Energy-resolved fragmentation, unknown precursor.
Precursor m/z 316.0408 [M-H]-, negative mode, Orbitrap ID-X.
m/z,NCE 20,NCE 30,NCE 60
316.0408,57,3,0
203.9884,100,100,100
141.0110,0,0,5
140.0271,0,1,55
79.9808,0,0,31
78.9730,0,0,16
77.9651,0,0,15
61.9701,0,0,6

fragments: 203.9884 C7H7ClNO2S-, 79.9808 H2NO2S-, 78.9730 HNO2S-, 77.9651 NO2S-
formula: C13H16ClNO4S
smiles: Cc1cc(Cl)ccc1S(=O)(=O)NCC1(C(=O)O)CCC1
